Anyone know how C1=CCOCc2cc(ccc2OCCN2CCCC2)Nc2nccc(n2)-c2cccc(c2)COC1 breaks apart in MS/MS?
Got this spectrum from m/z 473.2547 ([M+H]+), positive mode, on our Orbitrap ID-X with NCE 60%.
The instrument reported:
<peaks>
96.0805;100 C6H10N+
97.0884;71 C6H11N+
82.0649;41 C5H8N+
69.0571;38 C4H7N+
98.0962;35 C6H12N+
84.0805;19 C5H10N+
68.0492;16 C4H6N+
56.0493;12 C3H6N+
316.1454;8
70.0649;7 C4H8N+
54.0337;6 C3H4N+
288.1505;3
260.1186;3
55.0541;3 C4H7+
288.1140;2
290.1295;2
41.0260;2 C2H3N+
</peaks>
